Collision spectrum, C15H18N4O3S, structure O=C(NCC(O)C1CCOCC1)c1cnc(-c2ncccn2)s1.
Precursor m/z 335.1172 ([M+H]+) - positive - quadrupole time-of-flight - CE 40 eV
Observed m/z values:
faint, up to 5%: 208.0184
moderate, 5 to 30%: 120.0555	192.0035	207.0343 [C8H7N4OS+]	219.0335 [C9H7N4OS+]
intense, over 30%: 162.0124 [C7H4N3S+]	164.0282 [C7H6N3S+]	190.0075 [C8H4N3OS+]
